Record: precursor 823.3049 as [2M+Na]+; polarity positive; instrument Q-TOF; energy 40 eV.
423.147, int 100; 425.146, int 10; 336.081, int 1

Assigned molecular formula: C20H24N4O3S.
